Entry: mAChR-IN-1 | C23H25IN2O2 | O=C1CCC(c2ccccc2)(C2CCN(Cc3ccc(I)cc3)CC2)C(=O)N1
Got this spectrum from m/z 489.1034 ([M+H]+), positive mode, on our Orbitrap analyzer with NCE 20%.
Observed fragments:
82.0651  10% (C5H8N+);
216.9514  56% (C7H6I+);
271.1449  5% (C16H19N2O2+);
489.1033  100% (C23H26IN2O2+)
